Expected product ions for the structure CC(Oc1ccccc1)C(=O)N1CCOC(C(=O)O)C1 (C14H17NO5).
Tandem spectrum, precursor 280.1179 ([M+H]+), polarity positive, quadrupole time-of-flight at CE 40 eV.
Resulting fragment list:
strong [> 30 %] | 77.040, 86.061, 93.071, 121.065, 158.082
medium [5–30 %] | 82.030, 91.056, 103.055, 112.076, 130.050, 132.066, 142.087
